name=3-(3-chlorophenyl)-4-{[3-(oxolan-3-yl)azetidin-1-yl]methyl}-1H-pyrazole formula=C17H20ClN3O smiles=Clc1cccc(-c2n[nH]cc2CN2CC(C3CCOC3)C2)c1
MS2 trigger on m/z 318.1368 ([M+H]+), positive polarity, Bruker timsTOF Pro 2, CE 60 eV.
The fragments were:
m/z 101.039 ... 27 | 102.046 ... 29 | 111.000 ... 28 = C6H4Cl+ | 128.050 ... 61 = C9H6N+ | 129.057 ... 100 | 137.016 ... 39 | 150.011 ... 22 | 155.061 ... 95 = C10H7N2+ | 156.068 ... 57 = C10H8N2+ | 164.027 ... 95 | 174.011 ... 81 = C10H5ClN+ | 191.037 ... 21 = C10H8ClN2+
CCS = 176.2
